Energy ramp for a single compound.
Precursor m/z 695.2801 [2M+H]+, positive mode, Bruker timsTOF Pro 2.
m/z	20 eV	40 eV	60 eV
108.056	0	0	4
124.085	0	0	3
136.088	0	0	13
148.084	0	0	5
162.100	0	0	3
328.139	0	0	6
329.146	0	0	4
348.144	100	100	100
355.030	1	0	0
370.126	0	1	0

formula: C17H16F3N5
smiles: N#Cc1ccc(N2CCCN(c3cccnn3)CC2)cc1C(F)(F)F
